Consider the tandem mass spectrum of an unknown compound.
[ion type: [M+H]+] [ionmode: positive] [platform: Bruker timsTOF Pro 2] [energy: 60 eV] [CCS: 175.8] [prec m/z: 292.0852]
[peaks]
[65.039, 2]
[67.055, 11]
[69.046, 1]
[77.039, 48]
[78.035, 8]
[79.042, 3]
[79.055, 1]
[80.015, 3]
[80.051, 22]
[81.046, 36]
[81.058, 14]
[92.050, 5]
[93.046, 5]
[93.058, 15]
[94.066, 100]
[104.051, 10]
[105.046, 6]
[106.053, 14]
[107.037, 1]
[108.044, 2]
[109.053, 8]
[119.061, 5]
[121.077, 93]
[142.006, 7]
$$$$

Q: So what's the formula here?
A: C14H14ClN3O2
Q: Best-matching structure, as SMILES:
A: C1c2[nH]ncc2CCC1C(=O)Nc1ccc(O)c(Cl)c1
